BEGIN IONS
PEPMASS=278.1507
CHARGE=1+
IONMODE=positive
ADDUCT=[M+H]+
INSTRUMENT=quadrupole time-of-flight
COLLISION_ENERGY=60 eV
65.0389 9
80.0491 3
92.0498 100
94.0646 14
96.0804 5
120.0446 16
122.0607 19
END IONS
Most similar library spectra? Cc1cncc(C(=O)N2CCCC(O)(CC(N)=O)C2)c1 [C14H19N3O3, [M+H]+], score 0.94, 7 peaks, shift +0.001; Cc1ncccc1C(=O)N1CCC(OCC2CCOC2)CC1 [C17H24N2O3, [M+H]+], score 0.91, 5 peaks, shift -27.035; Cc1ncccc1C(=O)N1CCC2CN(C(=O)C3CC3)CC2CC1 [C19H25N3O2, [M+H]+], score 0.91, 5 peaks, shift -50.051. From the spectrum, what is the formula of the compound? C14H19N3O3. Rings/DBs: 7. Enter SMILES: C1N(C(=O)c2ccc(C)nc2)CCCC1(O)CC(N)=O.
